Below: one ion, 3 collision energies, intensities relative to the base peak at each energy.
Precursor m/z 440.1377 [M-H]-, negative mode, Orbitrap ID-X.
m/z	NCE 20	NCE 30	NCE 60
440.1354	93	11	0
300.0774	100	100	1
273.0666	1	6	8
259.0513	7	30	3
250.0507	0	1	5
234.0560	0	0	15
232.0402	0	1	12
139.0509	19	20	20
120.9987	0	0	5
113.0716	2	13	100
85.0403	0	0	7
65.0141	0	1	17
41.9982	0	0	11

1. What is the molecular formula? C19H22F3N5O2S
2. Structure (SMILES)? Cc1nc(NC(=O)N2CCCC2C(N)=O)sc1-c1ccnc(C(C)(C)C(F)(F)F)c1
3. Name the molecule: alpelisib
